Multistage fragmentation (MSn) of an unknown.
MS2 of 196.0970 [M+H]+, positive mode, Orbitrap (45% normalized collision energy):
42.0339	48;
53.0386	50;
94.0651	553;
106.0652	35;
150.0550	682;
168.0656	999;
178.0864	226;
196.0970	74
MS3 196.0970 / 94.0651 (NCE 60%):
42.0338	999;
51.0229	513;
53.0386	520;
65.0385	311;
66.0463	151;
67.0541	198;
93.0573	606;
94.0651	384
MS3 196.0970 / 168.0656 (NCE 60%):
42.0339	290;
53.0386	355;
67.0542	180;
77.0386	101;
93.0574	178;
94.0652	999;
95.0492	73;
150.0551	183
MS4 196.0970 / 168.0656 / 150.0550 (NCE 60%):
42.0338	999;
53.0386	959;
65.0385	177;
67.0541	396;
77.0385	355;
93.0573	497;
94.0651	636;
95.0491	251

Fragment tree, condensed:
C10H14NO3+, minus C4H6O3 gives C6H8N+
C10H14NO3+, minus C2H4 gives C8H10NO3+, minus H2O gives C8H8NO2+
formula: C10H13NO3
smiles: c1(=O)c(C(=O)O)c(C)cc(C)n1CC
